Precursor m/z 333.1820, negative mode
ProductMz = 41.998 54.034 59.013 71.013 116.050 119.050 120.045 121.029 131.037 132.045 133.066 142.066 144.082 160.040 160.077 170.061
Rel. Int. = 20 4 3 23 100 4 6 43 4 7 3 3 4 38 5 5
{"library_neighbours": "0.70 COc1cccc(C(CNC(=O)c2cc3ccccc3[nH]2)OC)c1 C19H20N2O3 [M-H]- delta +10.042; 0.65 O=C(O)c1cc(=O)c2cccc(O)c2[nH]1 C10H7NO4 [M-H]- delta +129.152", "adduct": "[M-H]-", "candidate_formulas": "C18H26N2O4 (+0.1 ppm), C18H32ClFS (-1.4 ppm), C12H27N6O3P (+3.1 ppm), C16H31O5P (-4.9 ppm); 14 CHNOPSFCl formulas within 5 ppm", "formula": "C18H26N2O4", "diagnostic_ions": "41.998 = cyanate", "name": "proglumide", "smiles": "CCCN(CCC)C(=O)C(CCC(=O)O)NC(=O)c1ccccc1", "instrument": "Orbitrap ID-X", "collision_energy": "NCE 60"}
